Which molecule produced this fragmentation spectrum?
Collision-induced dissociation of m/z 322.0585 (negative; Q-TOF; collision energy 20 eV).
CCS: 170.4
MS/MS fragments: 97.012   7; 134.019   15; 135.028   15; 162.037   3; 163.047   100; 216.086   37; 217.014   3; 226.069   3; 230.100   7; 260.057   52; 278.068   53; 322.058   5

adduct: [M-H]-
neutral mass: 323.0650
precursor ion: C15H16NO3S2-
fragments: 278.068 C14H16NOS2-, 260.057 C14H14NS2-, 163.047 C9H9NS-
neutral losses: CO2 (carbon dioxide) to 278.068
formula: C15H17NO3S2
rdbe: 8
groups: carboxylic acid; tertiary amine; benzene ring; thiophene
smiles: CN(Cc1ccc(S(C)=O)cc1)Cc1csc(C(=O)O)c1
